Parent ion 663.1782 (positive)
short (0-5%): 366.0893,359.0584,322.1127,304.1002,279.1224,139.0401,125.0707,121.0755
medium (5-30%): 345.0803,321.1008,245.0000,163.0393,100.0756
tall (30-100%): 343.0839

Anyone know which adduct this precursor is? [2M+Na]+. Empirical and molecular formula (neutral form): C14H16N4O3S. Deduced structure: Cc1cccc(S(=O)(=O)Nc2nnc(CC(C)C)o2)c1C#N. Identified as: 2-cyano-3-methyl-N-[5-(2-methylpropyl)-1,3,4-oxadiazol-2-yl]benzene-1-sulfonamide. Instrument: Bruker timsTOF Pro 2. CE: 40 eV. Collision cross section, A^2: 252.3.
